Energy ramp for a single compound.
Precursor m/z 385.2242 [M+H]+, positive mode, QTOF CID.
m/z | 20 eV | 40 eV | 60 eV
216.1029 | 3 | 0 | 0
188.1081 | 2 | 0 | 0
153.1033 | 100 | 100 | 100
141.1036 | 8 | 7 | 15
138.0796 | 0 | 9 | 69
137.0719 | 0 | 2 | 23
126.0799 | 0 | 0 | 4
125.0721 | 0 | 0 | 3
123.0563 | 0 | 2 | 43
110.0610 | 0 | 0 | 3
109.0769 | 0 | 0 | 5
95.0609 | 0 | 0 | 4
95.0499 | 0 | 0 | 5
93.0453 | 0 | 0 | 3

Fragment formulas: 153.1033 C8H13N2O+; 141.1036 C7H13N2O+; 138.0796 C7H10N2O+; 137.0719 C7H9N2O+; 123.0563 C6H7N2O+
Top-ranked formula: C21H28N4O3
2D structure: CCc1nn(C)c(OC)c1CNC(=O)C1CCCN1C(=O)Cc1ccccc1
